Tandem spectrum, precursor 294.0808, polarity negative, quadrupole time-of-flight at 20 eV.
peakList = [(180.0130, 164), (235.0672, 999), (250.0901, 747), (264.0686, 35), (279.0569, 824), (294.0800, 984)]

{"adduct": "[M-H]-", "candidate_formulas": "C14H17NO4S (+0.8 ppm), C15H13N5S (-3.7 ppm), C10H17NO9 (-7.6 ppm); 38 CHNOPSFCl formulas within 10 ppm", "formula": "C14H17NO4S", "fragments": "279.0569 C13H13NO4S-; 264.0686 C13H14NO3S-; 250.0901 C13H16NO2S-; 235.0672 C12H13NO2S-; 180.0130 C8H6NO2S-", "smiles": "CS(=O)c1ccc(C(=O)N2CCC(C)(C(=O)O)C2)cc1"}
